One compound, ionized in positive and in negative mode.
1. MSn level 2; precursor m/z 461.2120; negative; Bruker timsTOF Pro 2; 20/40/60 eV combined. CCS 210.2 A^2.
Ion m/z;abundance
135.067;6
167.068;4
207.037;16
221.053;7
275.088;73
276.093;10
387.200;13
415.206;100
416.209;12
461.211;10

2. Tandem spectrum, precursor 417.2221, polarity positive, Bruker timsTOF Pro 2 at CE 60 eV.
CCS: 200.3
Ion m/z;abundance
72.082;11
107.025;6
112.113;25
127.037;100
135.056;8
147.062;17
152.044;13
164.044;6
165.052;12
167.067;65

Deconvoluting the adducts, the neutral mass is 416.2138 from 461.2120 as [M+HCOO]-; 416.2148 from 417.2221 as [M+H]+.
Elemental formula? C21H26F2N6O
Assign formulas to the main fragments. from the [M+H]+ precursor, 112.113 C7H14N+, 107.025 C5H3N2O+, 72.082 C4H10N+
Structure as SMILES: CC(C)(C(NC(=O)c1cn(CCCC#N)nn1)c1ccc(F)c(F)c1)N1CCCC1
